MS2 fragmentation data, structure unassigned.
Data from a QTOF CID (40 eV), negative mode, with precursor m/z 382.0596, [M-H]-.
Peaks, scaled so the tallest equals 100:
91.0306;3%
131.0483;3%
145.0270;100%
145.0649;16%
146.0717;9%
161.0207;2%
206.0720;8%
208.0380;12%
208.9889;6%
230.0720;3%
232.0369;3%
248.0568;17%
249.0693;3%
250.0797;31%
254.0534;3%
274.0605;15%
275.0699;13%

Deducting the [M-H]- adduct from the precursor gives 382.0596 + 1.0073 = 383.0669 Da.
Elemental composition C15H12F3N5O2S (+1.3 ppm, RDBE 11), picked from 166 formulas within 10 ppm.
Fragment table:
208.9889 C7H4F3O2S-, loss of C8H7N5
145.0270 C7H4F3-, loss of C8H7N5O2S
Structure: Cc1nnnn1-c1cccc(NS(=O)(=O)c2ccccc2C(F)(F)F)c1 (C15H12F3N5O2S).
